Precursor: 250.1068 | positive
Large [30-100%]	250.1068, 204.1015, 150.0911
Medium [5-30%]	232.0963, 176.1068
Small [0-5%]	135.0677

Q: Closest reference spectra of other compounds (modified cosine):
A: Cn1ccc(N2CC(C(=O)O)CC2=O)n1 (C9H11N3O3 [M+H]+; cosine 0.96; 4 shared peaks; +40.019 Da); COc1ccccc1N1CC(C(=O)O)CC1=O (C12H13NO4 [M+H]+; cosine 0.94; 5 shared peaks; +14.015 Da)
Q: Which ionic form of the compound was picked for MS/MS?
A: [M+H]+
Q: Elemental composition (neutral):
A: C13H15NO4
Q: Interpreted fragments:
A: 232.0963 C13H14NO3+; 204.1015 C12H14NO2+; 150.0911 C9H12NO+
Q: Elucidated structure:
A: COc1ccc(C)cc1N1CC(C(=O)O)CC1=O
Q: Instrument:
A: Orbitrap ID-X
Q: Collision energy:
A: 20% (normalized)
